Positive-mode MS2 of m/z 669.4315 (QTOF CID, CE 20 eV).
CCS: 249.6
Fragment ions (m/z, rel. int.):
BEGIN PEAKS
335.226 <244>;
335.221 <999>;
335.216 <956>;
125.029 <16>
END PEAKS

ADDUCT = [2M+H]+
FORMULA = C16H26N6O2
